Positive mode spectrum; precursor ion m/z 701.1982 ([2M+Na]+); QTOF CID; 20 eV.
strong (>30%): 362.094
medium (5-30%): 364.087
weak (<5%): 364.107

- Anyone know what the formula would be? C18H17N3O2S
